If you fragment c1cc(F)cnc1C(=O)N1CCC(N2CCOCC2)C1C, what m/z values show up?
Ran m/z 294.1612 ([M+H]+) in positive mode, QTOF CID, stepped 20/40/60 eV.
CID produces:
[76.018] 8 C5H2N+
[86.060] 4 C4H8NO+
[96.025] 100 C5H3FN+
[100.076] 3 C5H10NO+
[114.092] 3 C6H12NO+
[124.020] 41 C6H3FNO+
[153.046] 4 C7H6FN2O+
[154.123] 17 C9H16NO+
[189.083] 14 C11H10FN2+
[207.094] 82 C11H12FN2O+
[266.131] 3 C13H17FN3O2+
[294.162] 29 C15H21FN3O2+
